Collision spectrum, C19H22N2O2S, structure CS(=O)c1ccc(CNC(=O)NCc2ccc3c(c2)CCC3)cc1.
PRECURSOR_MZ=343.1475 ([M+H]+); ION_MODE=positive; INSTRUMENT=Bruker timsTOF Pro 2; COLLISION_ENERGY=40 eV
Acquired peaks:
m/z | relative abundance %
91.0546 | 13
107.0496 | 2
115.0547 | 3
116.0626 | 6
129.0705 | 4
131.0863 | 100
179.0405 | 4
181.0196 | 3
196.0434 | 19
